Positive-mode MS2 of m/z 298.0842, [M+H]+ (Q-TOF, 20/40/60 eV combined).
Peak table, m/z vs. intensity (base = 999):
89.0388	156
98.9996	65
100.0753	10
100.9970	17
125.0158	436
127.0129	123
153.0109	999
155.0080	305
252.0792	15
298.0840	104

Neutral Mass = 297.0768
Diagnostic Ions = 125.0158 = chlorobenzyl
Formula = C14H16ClNO4
Rdbe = 7
Groups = carboxylic acid; amide; methoxy; benzene ring; pyrrolidine; aryl chloride
Smiles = COC1(C(=O)O)CCN(C(=O)c2cccc(C)c2Cl)C1
